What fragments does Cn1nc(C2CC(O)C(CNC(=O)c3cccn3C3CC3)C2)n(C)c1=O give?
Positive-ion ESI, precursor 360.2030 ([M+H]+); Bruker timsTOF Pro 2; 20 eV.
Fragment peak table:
strong (>30%): 134.061
medium (5-30%): 106.066 209.140 342.193 360.203
weak (<5%): 108.081 192.114
